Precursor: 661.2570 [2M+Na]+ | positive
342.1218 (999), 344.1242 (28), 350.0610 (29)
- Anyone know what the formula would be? C16H18FN3O3
- Instrument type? Bruker timsTOF Pro 2
- Which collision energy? 20/40/60 eV combined
- Collision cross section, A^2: 261.6
